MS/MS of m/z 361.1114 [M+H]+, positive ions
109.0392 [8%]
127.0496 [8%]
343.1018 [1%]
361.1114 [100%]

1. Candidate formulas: C19H18ClFN2O2 (+0.1 ppm), C11H19ClF6N2O2 (+0.6 ppm), C12H17F5N4OS (-0.6 ppm), C20H16N4OS (-1.0 ppm), C15H16F4N4S (+2.6 ppm); 56 CHNOPSFCl formulas within 5 ppm
2. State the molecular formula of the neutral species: C20H16N4OS
3. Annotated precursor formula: C20H17N4OS+
4. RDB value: 15
5. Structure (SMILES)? c1cc(-c2ccccc2)ccc1-c1csc(NC(=O)c2ccn(C)n2)n1
6. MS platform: Orbitrap ID-X
7. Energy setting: NCE 20
